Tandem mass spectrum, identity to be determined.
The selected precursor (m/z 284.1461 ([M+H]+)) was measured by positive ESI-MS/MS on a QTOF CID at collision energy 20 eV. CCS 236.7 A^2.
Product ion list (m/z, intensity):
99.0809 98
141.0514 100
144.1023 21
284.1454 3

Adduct [M+H]+ -> M = 284.1461 - 1.0073 = 283.1388 Da
Got 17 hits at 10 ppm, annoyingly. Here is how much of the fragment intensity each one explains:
C10H25N3O2S2 0.0 ppm, 100%
C15H19F2NO2 +1.5 ppm, 100%
C10H17N7O3 -1.6 ppm, 100%
C9H21N3O7 +3.1 ppm, 100%
C8H22N5O4P -7.5 ppm, 100%
Both C15H19F2NO2 and C10H17N7O3 annotate the same product ions, yet the formula is C15H19F2NO2 (+1.5 ppm, RDBE 6).
My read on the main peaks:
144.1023 C7H14NO2+, loss of C8H6F2
141.0514 C8H7F2+, loss of C7H13NO2
99.0809 C6H11O+, loss of C9H9F2NO
We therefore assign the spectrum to CC1CC(C)C(C(=O)NC(C)c2ccc(F)c(F)c2)O1, a compound of formula C15H19F2NO2.
